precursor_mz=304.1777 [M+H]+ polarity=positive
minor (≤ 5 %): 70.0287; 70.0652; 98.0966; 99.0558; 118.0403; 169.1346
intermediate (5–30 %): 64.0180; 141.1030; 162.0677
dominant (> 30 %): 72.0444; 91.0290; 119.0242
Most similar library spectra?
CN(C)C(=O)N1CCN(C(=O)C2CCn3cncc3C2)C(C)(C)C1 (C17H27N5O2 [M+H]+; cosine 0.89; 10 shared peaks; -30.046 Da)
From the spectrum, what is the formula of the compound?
C15H21N5O2
Present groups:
amide; nitrile; urea; piperazine
Resolved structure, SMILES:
CN(C)C(=O)N1CCN(C(=O)c2cc(C#N)c[nH]2)C(C)(C)C1
Identified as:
4-(4-cyano-1H-pyrrole-2-carbonyl)-N,N,3,3-tetramethylpiperazine-1-carboxamide
Instrument:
Bruker timsTOF Pro 2
CE:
60 eV
Collision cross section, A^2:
175.4
